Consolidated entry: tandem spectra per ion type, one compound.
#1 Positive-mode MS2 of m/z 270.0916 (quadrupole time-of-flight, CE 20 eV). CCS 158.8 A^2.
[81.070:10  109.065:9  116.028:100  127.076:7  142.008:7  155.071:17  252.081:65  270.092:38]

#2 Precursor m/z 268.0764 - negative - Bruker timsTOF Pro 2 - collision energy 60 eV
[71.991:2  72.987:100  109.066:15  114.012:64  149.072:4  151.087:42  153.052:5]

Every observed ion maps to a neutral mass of 269.0843 from 270.0916 as [M+H]+; 269.0837 from 268.0764 as [M-H]-.
FORMULA	C11H15N3O3S
FRAGMENTS	from the [M+H]+ precursor, 252.081 C11H14N3O2S+; 155.071 C8H11O3+; 116.028 C3H6N3S+; 109.065 C7H9O+; 81.070 C6H9+
SMILES	Cc1nnc(NC(=O)C2CCCCC2C(=O)O)s1
